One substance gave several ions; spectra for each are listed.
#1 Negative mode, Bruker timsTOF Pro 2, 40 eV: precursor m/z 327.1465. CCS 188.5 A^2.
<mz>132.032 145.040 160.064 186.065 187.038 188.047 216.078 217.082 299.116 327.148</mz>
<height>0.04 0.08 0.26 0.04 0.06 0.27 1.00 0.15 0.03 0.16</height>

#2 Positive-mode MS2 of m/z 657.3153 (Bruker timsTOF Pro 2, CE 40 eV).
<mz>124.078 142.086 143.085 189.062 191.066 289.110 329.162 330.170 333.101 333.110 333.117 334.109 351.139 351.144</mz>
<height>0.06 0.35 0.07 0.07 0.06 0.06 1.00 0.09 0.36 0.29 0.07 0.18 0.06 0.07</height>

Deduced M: 328.1538 from 327.1465 as [M-H]-; 328.1540 from 657.3153 as [2M+H]+.
{"formula": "C17H20N4O3", "fragments": "from the [2M+H]+ precursor, 329.162 C17H21N4O3+", "smiles": "CCn1c(=O)[nH]c2ccc(C(=O)N3CC(N4CCCC4=O)C3)cc21"}
